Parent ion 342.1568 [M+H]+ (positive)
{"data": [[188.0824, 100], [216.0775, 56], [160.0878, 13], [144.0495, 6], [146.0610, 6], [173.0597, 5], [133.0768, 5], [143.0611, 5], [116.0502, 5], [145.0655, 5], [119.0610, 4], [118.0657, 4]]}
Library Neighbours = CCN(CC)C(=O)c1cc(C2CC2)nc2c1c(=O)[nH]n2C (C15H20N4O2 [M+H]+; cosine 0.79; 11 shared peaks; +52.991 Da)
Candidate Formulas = C11H25Cl2N7O (-0.7 ppm), C17H19N5O3 (+2.2 ppm), C13H24FNO8 (+2.7 ppm), C17H22ClF2N3 (+7.3 ppm), C15H29Cl2NO3 (-8.6 ppm); 43 CHNOPSFCl formulas within 10 ppm
Formula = C17H19N5O3
Smiles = n1c(C2CC2)cc(C(=O)N(C)Cc2cc(C)on2)c2c(=O)[nH]n(C)c12
Instrument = Bruker timsTOF Pro 2
Collision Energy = 40 eV
Ccs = 180.2
